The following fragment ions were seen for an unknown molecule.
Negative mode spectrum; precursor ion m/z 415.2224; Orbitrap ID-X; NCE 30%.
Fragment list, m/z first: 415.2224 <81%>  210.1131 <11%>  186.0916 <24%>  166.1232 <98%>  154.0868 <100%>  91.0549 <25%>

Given [M-H]-, one obtains M = 415.2224 + 1.0073 = 416.2297 Da.
40 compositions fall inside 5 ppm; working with C23H32N2O5 (-3.5 ppm; RDBE 9).
Candidate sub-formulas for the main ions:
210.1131 C11H16NO3-, loss of C12H15NO2
186.0916 C12H12NO-, loss of C11H19NO4
166.1232 C10H16NO-, loss of C13H15NO4
154.0868 C8H12NO2-, loss of C15H19NO3
91.0549 C7H7-, loss of C16H24N2O5
Our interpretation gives Ramipril (Altace) (C23H32N2O5): N(C(C)C(=O)N1C(C(=O)O)CC2CCCC21)C(CCc1ccccc1)C(=O)OCC
Can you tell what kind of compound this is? Carboxylic acids and derivatives / Amino acids, peptides, and analogues
